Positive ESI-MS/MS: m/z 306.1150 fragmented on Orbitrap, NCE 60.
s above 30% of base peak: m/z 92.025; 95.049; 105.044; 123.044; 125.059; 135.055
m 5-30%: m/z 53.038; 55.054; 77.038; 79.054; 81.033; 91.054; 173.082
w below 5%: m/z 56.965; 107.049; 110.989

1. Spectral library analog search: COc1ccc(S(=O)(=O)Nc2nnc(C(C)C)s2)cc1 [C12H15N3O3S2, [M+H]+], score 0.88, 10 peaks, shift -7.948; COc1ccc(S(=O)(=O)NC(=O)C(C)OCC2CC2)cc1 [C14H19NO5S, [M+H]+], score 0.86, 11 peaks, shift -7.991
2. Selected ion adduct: [M+H]+
3. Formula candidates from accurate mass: C11H20ClN5OS (0.0 ppm), C11H19F4NO2S (+1.5 ppm), C14H21F2NS2 (-2.0 ppm), C16H19NO3S (-2.8 ppm); 19 CHNOPSFCl formulas within 5 ppm
4. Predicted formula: C16H19NO3S
5. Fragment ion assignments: 95.049 C6H7O+; 92.025 C6H4O+; 91.054 C7H7+; 79.054 C6H7+; 77.038 C6H5+
6. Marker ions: 91.054 = benzyl/tropylium; 77.038 = phenyl
7. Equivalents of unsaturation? 8
8. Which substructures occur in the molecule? methoxy; sulfonamide; benzene ring
9. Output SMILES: COc1ccc(S(=O)(=O)NCCCc2ccccc2)cc1
